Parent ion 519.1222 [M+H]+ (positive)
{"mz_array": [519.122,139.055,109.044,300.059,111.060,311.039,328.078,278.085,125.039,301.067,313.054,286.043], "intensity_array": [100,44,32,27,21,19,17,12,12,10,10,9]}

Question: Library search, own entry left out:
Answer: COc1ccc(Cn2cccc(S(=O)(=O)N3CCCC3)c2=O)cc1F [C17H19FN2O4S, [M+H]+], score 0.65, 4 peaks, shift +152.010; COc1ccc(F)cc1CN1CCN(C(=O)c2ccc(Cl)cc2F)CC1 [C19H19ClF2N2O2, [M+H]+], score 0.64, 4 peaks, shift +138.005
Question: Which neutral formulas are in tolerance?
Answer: C21H21F3N2O10 (+0.2 ppm), C15H23FN4O15 (+1.0 ppm), C27H20ClFN4O4 (-1.5 ppm); 304 CHNOPSFCl formulas within 5 ppm
Question: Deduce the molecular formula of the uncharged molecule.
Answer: C27H20ClFN4O4
Question: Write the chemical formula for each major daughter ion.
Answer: 125.039 C7H6FO+, 109.044 C7H6F+
Question: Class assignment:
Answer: Organoheterocyclic compounds > Benzazepines
Question: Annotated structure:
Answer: COc1cc(Nc2ncc3c(n2)-c2ccc(Cl)cc2C(c2c(F)cccc2OC)=NC3)ccc1C(=O)O
Question: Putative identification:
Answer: Alisertib
Question: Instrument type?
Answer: Orbitrap ID-X
Question: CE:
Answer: stepped or merged NCE 20/45/60
